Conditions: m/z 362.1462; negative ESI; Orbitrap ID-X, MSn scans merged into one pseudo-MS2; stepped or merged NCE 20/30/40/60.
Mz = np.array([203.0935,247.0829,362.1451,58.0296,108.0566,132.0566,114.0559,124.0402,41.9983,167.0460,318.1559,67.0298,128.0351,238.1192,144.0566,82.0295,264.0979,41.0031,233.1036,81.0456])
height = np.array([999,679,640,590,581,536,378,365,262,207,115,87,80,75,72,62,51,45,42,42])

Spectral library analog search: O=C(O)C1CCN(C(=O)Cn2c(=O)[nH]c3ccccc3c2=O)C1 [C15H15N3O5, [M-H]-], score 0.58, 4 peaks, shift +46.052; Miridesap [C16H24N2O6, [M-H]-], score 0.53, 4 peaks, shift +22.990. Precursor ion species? [M-H]-. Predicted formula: C16H21N5O5. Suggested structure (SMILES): O=C1CCC(C(=O)NC(Cc2cnc[nH]2)C(=O)N2CCCC2C(=O)O)N1. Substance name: Pglu-his-pro.
